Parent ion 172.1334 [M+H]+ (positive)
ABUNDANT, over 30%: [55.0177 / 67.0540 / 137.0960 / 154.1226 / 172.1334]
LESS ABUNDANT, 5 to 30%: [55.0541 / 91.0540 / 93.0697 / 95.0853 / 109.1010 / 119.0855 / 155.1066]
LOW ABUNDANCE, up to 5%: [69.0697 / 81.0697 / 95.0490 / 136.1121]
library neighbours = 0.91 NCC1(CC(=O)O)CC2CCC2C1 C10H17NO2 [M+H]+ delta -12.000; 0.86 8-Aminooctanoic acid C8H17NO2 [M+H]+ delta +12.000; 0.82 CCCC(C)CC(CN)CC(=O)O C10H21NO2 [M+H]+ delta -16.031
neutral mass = 171.1259
candidate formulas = C9H17NO2 (+1.1 ppm)
formula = C9H17NO2
class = Amino acids, peptides, and analogues
smiles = C1CCC(CN)(CC(=O)O)CC1
name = gabapentin
instrument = Orbitrap ID-X
collision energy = merged NCE 20/30/60
